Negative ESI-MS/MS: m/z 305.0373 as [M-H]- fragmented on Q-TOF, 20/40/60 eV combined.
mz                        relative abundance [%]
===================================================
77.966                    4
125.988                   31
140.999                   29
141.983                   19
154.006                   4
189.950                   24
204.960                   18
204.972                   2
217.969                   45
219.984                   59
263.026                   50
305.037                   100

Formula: C11H15ClN2O4S. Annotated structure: COc1ccc(S(=O)(=O)NCCNC(C)=O)cc1Cl. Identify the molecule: N-[2-(3-chloro-4-methoxybenzenesulfonamido)ethyl]acetamide.
